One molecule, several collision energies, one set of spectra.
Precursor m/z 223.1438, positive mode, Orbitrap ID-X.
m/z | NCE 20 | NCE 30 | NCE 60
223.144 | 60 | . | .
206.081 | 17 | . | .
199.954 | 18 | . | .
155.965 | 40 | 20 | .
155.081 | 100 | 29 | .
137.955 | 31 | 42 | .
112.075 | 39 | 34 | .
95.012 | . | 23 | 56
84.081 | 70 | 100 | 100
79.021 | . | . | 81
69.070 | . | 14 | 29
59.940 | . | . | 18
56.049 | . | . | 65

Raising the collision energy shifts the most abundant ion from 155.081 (C7H11N2O2+) to 84.081 (C5H10N+).
Question: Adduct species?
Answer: [M+H-H2O]+
Question: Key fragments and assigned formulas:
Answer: 155.081 C7H11N2O2+, 112.075 C6H10NO+, 95.012 C5H3O2+, 84.081 C5H10N+, 69.070 C5H9+, 56.049 C3H6N+
Question: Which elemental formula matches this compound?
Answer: C12H20N2O3
Question: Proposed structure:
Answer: C1CCC(C(=O)O)CN1C(=O)NC1CCCC1
